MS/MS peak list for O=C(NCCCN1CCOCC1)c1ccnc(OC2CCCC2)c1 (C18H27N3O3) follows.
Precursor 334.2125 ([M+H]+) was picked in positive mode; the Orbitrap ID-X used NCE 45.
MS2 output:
* 122.0235|0.26
* 151.0501|0.16
* 179.0815|1.00
* 190.0863|0.03
* 247.1442|0.31
* 266.1501|0.03
* 334.2127|0.02
